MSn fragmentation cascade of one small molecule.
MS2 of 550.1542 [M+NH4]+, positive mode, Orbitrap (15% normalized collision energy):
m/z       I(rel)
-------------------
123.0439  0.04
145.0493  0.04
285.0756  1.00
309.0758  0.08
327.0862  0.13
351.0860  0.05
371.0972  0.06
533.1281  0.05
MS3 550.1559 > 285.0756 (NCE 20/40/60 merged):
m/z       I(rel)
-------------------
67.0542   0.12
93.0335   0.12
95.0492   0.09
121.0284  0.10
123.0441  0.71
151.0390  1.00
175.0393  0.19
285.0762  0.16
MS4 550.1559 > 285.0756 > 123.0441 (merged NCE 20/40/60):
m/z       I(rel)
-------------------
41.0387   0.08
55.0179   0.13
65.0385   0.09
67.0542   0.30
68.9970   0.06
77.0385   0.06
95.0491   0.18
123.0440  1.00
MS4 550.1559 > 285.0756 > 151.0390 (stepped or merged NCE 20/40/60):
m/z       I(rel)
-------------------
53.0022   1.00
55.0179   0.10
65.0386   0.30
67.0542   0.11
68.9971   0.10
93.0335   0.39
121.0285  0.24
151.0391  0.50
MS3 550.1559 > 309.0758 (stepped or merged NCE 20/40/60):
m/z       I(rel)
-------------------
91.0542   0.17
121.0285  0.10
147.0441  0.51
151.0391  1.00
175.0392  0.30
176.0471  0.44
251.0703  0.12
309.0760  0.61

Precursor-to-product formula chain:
C25H28NO13+ -(C9H15NO8)-> C16H13O5+ -(C9H6O3)-> C7H7O2+
C25H28NO13+ -(C9H15NO8)-> C16H13O5+ -(C8H6O2)-> C8H7O3+
C25H28NO13+ -(C7H15NO8)-> C18H13O5+
Q: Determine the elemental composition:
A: C25H24O13
Q: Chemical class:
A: Phenylpropanoids and polyketides > Isoflavonoids > Furanoisoflavonoids
Q: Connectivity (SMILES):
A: c1c2c(cc3c1C1COc4cc(OC5OC(COC(=O)CC(=O)O)C(O)C(O)C5O)ccc4C1O3)OCO2
